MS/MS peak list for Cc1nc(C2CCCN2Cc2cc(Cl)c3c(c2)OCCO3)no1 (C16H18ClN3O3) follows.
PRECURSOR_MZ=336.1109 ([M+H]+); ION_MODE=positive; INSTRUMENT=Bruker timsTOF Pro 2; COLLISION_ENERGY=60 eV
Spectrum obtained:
75.023 33
91.055 54
102.047 13
111.000 30
138.995 17
155.026 28
157.006 100
165.011 28
183.022 56
